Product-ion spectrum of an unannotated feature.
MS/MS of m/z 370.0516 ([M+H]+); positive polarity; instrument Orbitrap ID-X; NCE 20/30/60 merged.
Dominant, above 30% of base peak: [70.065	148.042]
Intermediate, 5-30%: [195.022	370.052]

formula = C14H15N3O5S2
groups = amide, sulfonamide, benzene ring, pyrrolidine, thiazole
smiles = CS(=O)(=O)N1CCCC1C(=O)Nc1nc2cc3c(cc2s1)OCO3
